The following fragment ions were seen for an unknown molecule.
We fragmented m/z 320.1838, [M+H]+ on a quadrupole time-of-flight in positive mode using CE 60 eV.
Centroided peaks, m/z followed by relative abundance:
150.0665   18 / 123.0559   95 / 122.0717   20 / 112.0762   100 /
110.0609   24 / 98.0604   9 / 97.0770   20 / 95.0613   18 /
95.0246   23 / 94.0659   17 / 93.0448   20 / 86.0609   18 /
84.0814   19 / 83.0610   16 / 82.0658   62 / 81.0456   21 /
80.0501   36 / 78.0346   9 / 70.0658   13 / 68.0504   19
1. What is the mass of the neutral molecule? 319.1757
2. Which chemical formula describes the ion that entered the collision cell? C14H22N7O2+
3. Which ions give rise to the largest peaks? 123.0559 C6H7N2O+; 112.0762 C6H10NO+; 82.0658 C5H8N+
4. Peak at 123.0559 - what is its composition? C6H7N2O+
5. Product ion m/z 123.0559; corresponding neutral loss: C8H15N5O
6. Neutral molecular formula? C14H21N7O2
7. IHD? 8
8. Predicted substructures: amide, tertiary amine, aniline nitrogen, morpholine, pyrrolidine
9. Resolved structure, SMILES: CC1=C(C(=O)N2CC3OCCN(C)C3C2)Cn2nnnc2N1C
